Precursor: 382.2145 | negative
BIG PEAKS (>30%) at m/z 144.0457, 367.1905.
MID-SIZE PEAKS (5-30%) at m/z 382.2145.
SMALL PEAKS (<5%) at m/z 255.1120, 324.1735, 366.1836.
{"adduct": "[M-H]-", "formula": "C22H29N3O3", "fragments": "367.1905 C21H25N3O3-; 144.0457 C9H6NO-", "smiles": "COc1ccc2[nH]cc(CC(=O)N3CCC(CN4CCCCC4=O)CC3)c2c1", "instrument": "Bruker timsTOF Pro 2", "collision_energy": "40 eV", "ccs": "189.1"}
